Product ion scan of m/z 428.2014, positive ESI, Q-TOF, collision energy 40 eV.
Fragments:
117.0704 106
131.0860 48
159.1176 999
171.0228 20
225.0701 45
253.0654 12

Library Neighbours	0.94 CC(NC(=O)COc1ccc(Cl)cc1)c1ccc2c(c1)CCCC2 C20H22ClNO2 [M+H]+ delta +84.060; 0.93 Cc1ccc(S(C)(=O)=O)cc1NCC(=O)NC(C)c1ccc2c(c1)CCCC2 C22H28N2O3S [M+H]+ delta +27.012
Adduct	[M+H]+
Formula	C23H29N3O3S
Fragments	159.1176 C12H15+, 131.0860 C10H11+, 117.0704 C9H9+
Groups	amide; sulfonamide; benzene ring; pyridine; piperidine
Smiles	c1ccncc1S(=O)(=O)N1CCC(C(=O)NC(C)c2ccc3c(c2)CCCC3)CC1
